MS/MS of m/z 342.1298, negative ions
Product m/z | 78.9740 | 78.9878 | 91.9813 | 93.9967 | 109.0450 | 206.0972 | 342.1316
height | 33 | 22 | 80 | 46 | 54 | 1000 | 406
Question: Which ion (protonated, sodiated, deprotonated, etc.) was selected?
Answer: [M-H]-
Question: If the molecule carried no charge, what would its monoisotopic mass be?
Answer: 343.1366
Question: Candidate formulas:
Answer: C15H22FN3O3S (+1.4 ppm), C16H15F2N7 (+4.0 ppm), C15H22F5NS (-6.5 ppm), C15H19F2N3O4 (+7.9 ppm), C20H22ClNO2 (+9.2 ppm); 58 CHNOPSFCl formulas within 10 ppm
Question: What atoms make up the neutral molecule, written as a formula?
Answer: C15H22FN3O3S
Question: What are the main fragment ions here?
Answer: 206.0972 C7H16N3O2S-; 109.0450 C7H6F-; 93.9967 CH4NO2S-; 91.9813 CH2NO2S-; 78.9740 HNO2S-
Question: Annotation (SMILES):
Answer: CS(=O)(=O)NCCN1CCN(C(=O)Cc2ccccc2F)CC1
Question: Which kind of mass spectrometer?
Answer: Bruker timsTOF Pro 2
Question: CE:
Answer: stepped 20/40/60 eV
Question: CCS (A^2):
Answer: 176.2
